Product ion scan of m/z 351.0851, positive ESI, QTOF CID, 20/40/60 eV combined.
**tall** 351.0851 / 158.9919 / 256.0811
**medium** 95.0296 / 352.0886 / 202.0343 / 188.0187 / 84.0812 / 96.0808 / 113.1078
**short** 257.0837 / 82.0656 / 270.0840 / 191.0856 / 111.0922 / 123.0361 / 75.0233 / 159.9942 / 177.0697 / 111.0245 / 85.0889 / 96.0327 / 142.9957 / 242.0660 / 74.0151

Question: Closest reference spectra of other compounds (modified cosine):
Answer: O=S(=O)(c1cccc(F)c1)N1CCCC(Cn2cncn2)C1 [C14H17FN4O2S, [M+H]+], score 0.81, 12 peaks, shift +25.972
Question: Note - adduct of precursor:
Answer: [M+H]+
Question: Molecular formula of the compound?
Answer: C13H19FN2O4S2
Question: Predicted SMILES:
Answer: CS(=O)(=O)NCC1CCCCN1S(=O)(=O)c1ccccc1F
